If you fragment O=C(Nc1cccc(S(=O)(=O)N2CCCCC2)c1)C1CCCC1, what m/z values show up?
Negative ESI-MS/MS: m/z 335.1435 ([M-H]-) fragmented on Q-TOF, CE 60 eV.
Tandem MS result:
90.0353 406 C6H4N-
91.0431 147 C6H5N-
118.0301 217 C7H4NO-
187.1005 999 C12H13NO-
